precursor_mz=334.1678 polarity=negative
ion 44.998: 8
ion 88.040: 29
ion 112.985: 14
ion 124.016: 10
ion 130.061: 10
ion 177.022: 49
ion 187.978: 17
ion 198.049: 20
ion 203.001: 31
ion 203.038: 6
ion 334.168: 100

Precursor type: [M-H]-
What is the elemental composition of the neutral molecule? C18H26ClN3O
Substructures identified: alcohol, tertiary amine, benzene ring, pyridine, aryl chloride
Write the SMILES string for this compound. CCN(CCO)CCCC(C)Nc1ccnc2cc(Cl)ccc12
Which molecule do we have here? Hydroxychloroquine
Which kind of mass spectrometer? Orbitrap ID-X
Energy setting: NCE 20/45/60 merged
